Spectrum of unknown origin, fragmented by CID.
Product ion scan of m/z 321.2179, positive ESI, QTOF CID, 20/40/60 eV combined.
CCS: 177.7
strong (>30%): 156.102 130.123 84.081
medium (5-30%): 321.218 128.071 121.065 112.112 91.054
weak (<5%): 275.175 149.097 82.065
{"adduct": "[M+H]+", "formula": "C18H28N2O3", "smiles": "CCOC1CCN(C(=O)NC(C)Cc2cccc(OC)c2)CC1"}
